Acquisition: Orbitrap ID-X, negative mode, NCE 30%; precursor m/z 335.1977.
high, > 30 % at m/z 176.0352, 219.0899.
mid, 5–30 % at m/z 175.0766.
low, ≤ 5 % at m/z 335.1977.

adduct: [M-H]-
candidate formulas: C18H28N2O4 (+0.2 ppm), C16H30F2N2OS (+0.8 ppm), C12H29N6O3P (+3.3 ppm), C19H29FN2S (+4.2 ppm), C21H27F3 (-4.5 ppm); 13 CHNOPSFCl formulas within 5 ppm
formula: C18H28N2O4
precursor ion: C18H27N2O4-
fragments: 219.0899 C12H13NO3-; 176.0352 C9H6NO3-; 175.0766 C11H11O2-
class: Carbonyl compounds
smiles: CCCC(=O)Nc1ccc(OCC(O)CNC(C)C)c(C(C)=O)c1
name: acebutolol
